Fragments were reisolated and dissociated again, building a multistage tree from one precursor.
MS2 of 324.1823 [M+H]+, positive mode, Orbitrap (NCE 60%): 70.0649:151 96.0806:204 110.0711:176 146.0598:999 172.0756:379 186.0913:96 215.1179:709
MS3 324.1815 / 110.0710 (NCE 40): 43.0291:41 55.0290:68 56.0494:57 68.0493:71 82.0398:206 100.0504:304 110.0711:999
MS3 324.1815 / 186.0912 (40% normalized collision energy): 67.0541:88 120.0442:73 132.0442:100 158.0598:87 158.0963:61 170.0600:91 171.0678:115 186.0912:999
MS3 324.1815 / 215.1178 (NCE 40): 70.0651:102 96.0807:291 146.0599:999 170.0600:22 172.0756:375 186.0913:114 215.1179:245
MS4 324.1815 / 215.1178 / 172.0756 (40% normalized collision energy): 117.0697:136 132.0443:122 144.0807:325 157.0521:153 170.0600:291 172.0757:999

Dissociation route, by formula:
C18H22N5O+, minus C13H14N2O gives C5H8N3+
C18H22N5O+, minus C6H10N4 gives C12H12NO+
C18H22N5O+, minus C5H7N3 gives C13H15N2O+, minus C2H5N gives C11H10NO+
{"formula": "C18H21N5O", "smiles": "c1ccc2oc(C3CCCN(Cc4nnc5n4CCC5)C3)nc2c1"}
